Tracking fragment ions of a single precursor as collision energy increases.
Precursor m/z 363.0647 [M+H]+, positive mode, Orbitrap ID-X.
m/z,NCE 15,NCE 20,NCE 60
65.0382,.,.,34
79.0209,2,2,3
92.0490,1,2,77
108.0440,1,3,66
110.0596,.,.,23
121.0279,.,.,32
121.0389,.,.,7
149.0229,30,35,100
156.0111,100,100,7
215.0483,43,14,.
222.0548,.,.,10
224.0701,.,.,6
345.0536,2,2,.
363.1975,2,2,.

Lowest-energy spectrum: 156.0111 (C6H6NO2S+) on top. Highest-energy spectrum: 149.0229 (C8H5O3+) on top.
FRAGMENTS	222.0548 C14H8NO2+; 215.0483 C8H11N2O3S+; 156.0111 C6H6NO2S+; 149.0229 C8H5O3+; 121.0279 C7H5O2+; 92.0490 C6H6N+
FORMULA	C16H14N2O6S
CLASS	Benzenoids > Benzene and substituted derivatives > Anilides
SMILES	CC(=O)NS(=O)(=O)c1ccc(NC(=O)c2ccccc2C(=O)O)cc1
NAME	Phthalylsulfacetamide
